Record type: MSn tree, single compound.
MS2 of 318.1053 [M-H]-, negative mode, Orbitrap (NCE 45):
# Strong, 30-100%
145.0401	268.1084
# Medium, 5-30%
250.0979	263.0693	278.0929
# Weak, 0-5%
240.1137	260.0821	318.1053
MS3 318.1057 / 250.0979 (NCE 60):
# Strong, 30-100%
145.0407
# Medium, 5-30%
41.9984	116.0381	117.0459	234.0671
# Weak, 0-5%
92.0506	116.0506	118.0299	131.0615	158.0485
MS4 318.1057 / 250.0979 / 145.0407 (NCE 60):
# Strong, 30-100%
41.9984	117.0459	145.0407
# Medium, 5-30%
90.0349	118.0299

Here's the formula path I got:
C16H14F2N3O2-, minus CH2F2O gives C15H12N3O-, minus C7H7N gives C8H5N2O-
formula: C16H15F2N3O2
smiles: O=C(c1cc2ccncc2c(=O)[nH]1)N1CCC2(CC1)CC2(F)F
name: 3-{1,1-difluoro-6-azaspiro[2.5]octane-6-carbonyl}-2,7-naphthyridin-1-ol
